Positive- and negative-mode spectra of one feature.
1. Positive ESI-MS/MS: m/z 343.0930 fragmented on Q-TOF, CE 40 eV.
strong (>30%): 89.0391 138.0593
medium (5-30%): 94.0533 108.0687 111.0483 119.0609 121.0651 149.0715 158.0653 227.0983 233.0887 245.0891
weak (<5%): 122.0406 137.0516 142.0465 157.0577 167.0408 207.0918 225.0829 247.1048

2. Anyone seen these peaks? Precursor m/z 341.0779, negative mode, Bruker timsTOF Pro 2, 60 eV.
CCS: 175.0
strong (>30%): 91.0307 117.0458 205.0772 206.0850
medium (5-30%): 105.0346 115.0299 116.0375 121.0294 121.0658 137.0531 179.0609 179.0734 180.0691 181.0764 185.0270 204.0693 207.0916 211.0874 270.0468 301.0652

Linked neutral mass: 342.0857 from 343.0930 as [M+H]+, 342.0852 from 341.0779 as [M-H]-
Question: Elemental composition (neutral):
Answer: C15H16F2N2O3S
Question: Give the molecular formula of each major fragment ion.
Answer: from the [M+H]+ precursor, 157.0577 C7H7F2N2+, 121.0651 C8H9O+, 119.0609 C7H7N2+, 89.0391 C7H5+
Question: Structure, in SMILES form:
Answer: COCc1ccc(S(=O)(=O)Nc2cccc(C(C)(F)F)n2)cc1
